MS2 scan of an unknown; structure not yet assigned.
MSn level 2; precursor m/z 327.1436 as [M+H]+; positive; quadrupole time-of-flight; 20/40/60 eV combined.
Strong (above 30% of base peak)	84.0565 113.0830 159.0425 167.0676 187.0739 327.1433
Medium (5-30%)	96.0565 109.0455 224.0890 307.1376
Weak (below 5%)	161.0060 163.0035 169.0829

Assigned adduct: [M+H]+. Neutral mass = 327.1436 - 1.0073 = 326.1363 Da.
Neutral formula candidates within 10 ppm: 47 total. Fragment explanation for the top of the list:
C12H18F4N4O2 -0.8 ppm, 99%
C13H22F3N2O2P -2.4 ppm, 99%
C15H17F3N4O +2.7 ppm, 99%
C11H24FN4O2PS +6.6 ppm, 100%
Candidates C15H17F3N4O and C11H24FN4O2PS share identical fragment coverage; final call C15H17F3N4O (+2.7 ppm, RDBE 8).
Consistent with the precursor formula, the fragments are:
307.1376 C15H17F2N4O+, loss of hydrogen fluoride (FH)
224.0890 C12H12F2NO+, loss of C3H6FN3
187.0739 C10H10F3+, loss of C5H8N4O
113.0830 C4H9N4+, loss of C11H9F3O
84.0565 C3H6N3+, loss of C12H12F3NO
Explained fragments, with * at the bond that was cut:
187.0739 *C(C)(C)c1cccc(C(F)(F)F)c1
113.0830 *NCc1nncn1C
84.0565 *c1nncn1C
Identification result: 2-methyl-N-[(4-methyl-4H-1,2,4-triazol-3-yl)methyl]-2-[3-(trifluoromethyl)phenyl]propanamide (C15H17F3N4O) with SMILES Cn1cnnc1CNC(=O)C(C)(C)c1cccc(C(F)(F)F)c1.
